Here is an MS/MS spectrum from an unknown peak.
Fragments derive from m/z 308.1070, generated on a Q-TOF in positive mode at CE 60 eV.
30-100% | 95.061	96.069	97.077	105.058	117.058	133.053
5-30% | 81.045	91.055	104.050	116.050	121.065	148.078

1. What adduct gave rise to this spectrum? [M+H]+
2. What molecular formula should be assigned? C14H17N3O3S
3. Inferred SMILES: COc1ccc2c(c1)CCN2S(=O)(=O)c1c(C)n[nH]c1C
4. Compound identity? 1-[(3,5-dimethyl-1H-pyrazol-4-yl)sulfonyl]-5-methoxy-2,3-dihydro-1H-indole
